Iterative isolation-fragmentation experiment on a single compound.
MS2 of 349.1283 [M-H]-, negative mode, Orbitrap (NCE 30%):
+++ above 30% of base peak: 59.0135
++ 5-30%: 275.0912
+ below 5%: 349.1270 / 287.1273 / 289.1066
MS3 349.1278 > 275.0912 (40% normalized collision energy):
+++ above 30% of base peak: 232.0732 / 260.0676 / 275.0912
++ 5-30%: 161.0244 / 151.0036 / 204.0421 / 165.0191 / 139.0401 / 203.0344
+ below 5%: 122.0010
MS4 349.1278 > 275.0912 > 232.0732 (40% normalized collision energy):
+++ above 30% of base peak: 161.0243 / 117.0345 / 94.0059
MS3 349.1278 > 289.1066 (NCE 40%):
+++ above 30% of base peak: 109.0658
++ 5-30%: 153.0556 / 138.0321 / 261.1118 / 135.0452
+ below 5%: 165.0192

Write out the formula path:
C18H21O7- -(C3H6O2)-> C15H15O5- -(C2H3O)-> C13H12O4-
C18H21O7- -(C2H4O2)-> C16H17O5-
1. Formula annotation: C18H22O7
2. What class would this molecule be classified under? 1-benzopyrans
3. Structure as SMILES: COc1cc(OC)c2c(=O)cc(CC(O)CCCCC(=O)O)oc2c1
4. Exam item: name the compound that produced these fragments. 7-(5,7-Dimethoxy-4-oxochromen-2-yl)-6-hydroxyheptanoic acid
